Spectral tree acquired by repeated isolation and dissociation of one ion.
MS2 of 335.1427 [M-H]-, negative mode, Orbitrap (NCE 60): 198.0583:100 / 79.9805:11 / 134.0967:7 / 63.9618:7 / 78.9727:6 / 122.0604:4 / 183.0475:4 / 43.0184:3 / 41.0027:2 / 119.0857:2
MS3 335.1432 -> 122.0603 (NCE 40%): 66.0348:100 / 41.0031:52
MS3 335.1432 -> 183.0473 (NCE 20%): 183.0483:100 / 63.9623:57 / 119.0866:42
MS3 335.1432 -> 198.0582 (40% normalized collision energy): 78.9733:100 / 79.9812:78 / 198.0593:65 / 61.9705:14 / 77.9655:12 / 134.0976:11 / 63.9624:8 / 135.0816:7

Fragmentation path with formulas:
C17H23N2O3S- -(C10H15NO2S)-> C7H8NO-
C17H23N2O3S- -(C8H12N2O)-> C9H11O2S-
C17H23N2O3S- -(C8H11NO)-> C9H12NO2S-
Predicted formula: C17H24N2O3S. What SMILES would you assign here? Cn1cccc1C(O)CCNS(=O)(=O)c1cc(C)c(C)cc1C.
